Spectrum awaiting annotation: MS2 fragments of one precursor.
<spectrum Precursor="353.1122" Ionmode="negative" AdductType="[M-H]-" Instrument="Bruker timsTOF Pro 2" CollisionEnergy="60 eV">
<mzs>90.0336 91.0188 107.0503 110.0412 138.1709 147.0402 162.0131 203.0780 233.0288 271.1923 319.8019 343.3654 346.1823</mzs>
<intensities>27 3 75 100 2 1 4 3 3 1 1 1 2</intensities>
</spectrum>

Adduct [M-H]- -> M = 353.1122 + 1.0073 = 354.1195 Da
Formula: C17H17F3N2O3, +1.0 ppm, RDBE 9 (one of 93 candidates at 10 ppm).
Proposed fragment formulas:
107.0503 C7H7O-, loss of C10H9F3N2O2
91.0188 C6H3O-, loss of C11H13F3N2O2
90.0336 C6H4N-, loss of C11H12F3NO3
Annotation: c1(=O)ccc(C(F)(F)F)cn1CC(=O)NCCOc1cccc(C)c1, C17H17F3N2O3
